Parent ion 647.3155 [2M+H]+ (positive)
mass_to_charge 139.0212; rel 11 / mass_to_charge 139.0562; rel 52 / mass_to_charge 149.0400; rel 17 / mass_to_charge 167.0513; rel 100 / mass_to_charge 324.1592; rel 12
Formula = C17H22FNO4
Smiles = CCOc1c(F)cccc1C(=O)N1CCCC(CCC(=O)O)C1
Name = 3-[1-(2-ethoxy-3-fluorobenzoyl)piperidin-3-yl]propanoic acid
Instrument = Bruker timsTOF Pro 2
Collision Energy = 60 eV
Ccs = 233.3
